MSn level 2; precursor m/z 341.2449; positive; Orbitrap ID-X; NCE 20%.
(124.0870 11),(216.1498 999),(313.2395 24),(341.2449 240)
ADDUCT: [M+H]+
FORMULA: C19H28N6
FRAGMENTS: 216.1498 C13H18N3+
RDBE: 9
GROUPS: piperidine; pyrrolidine; pyrimidine
SMILES: Cc1cc(C)nc(N2C3CCC2CC(n2cc(C(C)(C)C)nn2)C3)n1
